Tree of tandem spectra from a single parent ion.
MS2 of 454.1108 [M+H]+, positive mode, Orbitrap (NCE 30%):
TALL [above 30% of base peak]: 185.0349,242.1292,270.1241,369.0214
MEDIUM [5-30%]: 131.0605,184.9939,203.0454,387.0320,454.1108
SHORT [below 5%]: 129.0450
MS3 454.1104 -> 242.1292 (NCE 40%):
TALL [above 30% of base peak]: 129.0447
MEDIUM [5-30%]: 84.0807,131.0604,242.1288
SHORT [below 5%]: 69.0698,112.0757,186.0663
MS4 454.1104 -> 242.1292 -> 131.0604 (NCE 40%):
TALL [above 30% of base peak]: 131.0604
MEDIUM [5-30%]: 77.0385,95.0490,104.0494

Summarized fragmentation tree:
C22H21ClN5O2S+ -(C8H5ClN2OS)-> C14H16N3O+ -(C6H9NO)-> C8H7N2+
{"formula": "C22H20ClN5O2S", "class": "Indazoles", "smiles": "c1ccc2c(c1)c(C(=O)N1CCCCC1)nn2CC(=O)Nc1nc2ccc(Cl)cc2s1", "name": "N~1~-(6-CHLORO-1,3-BENZOTHIAZOL-2-YL)-2-[3-(PIPERIDINOCARBONYL)-1H-INDAZOL-1-YL]ACETAMIDE"}
